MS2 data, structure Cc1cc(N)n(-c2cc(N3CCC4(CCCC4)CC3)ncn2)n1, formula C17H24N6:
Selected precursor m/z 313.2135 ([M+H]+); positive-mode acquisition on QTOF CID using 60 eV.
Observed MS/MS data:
79.055 415 C6H7+
81.046 391 C4H5N2+
81.070 885 C6H9+
95.086 518 C7H11+
98.072 332 C4H8N3+
108.057 484 C5H6N3+
122.073 747 C6H8N3+
123.069 999
135.069 792
138.129 355 C9H16N+
149.083 899
162.079 395 C7H8N5+
189.139 549
203.105 650 C9H11N6+
245.177 605
313.214 402 C17H25N6+
CCS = 181.1
